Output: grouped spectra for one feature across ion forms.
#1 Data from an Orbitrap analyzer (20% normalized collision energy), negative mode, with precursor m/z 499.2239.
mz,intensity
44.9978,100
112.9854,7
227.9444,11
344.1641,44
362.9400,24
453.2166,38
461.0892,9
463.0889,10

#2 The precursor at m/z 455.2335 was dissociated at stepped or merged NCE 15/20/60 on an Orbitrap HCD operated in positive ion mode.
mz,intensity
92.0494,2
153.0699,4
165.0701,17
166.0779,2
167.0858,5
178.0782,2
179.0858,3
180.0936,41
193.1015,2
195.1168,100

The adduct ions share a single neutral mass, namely 454.2257 from 499.2239 as [M+HCOO]-; 454.2262 from 455.2335 as [M+H]+.
formula: C29H30N2O3
fragments: from the [M+HCOO]- precursor, 453.2166 C29H29N2O3-, 344.1641 C23H22NO2-
smiles: Cc1ccc(C(NC(=O)Cc2ccc(OCc3c(C)noc3C)cc2)c2ccccc2)c(C)c1
